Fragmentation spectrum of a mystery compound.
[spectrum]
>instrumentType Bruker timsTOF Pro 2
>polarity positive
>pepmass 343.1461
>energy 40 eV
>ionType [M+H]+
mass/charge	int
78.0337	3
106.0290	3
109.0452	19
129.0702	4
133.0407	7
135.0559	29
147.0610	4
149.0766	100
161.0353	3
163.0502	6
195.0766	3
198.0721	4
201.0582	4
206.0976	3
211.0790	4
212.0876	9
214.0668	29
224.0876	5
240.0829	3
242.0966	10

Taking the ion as [M+H]+, the neutral mass is 343.1461 - 1.0073 = 342.1388 Da.
How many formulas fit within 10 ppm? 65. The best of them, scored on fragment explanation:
C19H19FN2O3 +2.5 ppm, 86%
C9H17F3N8O3 +3.7 ppm, 73%
C14H20ClFN6O +5.0 ppm, 72%
C13H20FN6O2P +5.5 ppm, 80%
Fragments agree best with C19H19FN2O3, which has 11 rings plus double bonds and a +2.5 ppm error.
Explained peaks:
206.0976 C12H13FNO+, loss of C7H7NO2
163.0502 C8H7N2O2+, loss of C11H13FO
149.0766 C10H10F+, loss of C9H10N2O3
147.0610 C10H8F+, loss of C9H12N2O3
129.0702 C10H9+, loss of C9H11FN2O3
109.0452 C7H6F+, loss of C12H14N2O3; fluorobenzyl
78.0337 C5H4N+, loss of C14H16FNO3
So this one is methyl 4-{[cyclopropyl(4-fluorophenyl)methyl](methyl)carbamoyl}pyridine-2-carboxylate, C19H19FN2O3, with SMILES COC(=O)c1cc(C(=O)N(C)C(c2ccc(F)cc2)C2CC2)ccn1.
